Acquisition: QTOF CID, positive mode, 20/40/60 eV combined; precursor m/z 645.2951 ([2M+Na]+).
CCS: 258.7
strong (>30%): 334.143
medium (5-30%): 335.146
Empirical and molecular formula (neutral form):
C16H22FNO4
MS2 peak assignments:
334.143 C16H22FNNaO4+
